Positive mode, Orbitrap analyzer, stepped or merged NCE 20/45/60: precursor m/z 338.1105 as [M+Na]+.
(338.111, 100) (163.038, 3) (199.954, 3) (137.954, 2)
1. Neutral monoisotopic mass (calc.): 315.1219
2. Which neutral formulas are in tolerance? C10H18N7O3P (+1.3 ppm), C16H17N3O4 (-2.0 ppm), C10H26N3O2PS2 (+2.8 ppm); 21 CHNOPSFCl formulas within 5 ppm
3. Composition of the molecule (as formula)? C16H17N3O4
4. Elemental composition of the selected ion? C16H17N3NaO4+
5. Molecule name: methyl 2-[2-(3-methyl-1,2,4-oxadiazol-5-yl)pyrrolidine-1-carbonyl]benzoate
6. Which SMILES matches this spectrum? O=C(c1ccccc1C(=O)OC)N1CCCC1c1nc(C)no1
